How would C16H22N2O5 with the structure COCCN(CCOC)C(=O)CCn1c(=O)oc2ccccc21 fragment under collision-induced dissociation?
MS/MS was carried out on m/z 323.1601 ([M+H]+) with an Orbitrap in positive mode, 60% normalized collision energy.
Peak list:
55.018; 0.593 = C3H3O+ | 59.049; 0.553 = C3H7O+ | 70.065; 0.132 = C4H8N+ | 95.049; 0.203 | 98.060; 0.167 = C5H8NO+ | 102.091; 0.235 = C5H12NO+ | 148.039; 0.927 = C8H6NO2+ | 156.102; 1.000 = C8H14NO2+.
